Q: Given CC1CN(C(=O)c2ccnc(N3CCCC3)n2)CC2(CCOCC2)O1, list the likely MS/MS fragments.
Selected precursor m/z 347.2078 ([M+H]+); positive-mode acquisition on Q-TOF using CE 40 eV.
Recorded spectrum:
m/z,height,assignment
94.041,3,C4H4N3+
97.065,5,C6H9O+
106.041,8,C5H4N3+
111.069,3,
148.088,100,C8H10N3+
150.103,7,C8H12N3+
154.124,8,C9H16NO+
194.093,13,C9H12N3O2+
215.130,5,C12H15N4+
233.141,25,C12H17N4O+
234.161,9,C13H20N3O+
251.151,6,C12H19N4O2+
262.156,3,C14H20N3O2+
329.198,8,C18H25N4O2+
347.208,17,C18H27N4O3+
